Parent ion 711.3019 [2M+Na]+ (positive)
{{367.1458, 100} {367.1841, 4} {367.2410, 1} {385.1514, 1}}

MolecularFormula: C19H24N2O2S. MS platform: Bruker timsTOF Pro 2. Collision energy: 60 eV. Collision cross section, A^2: 270.7.
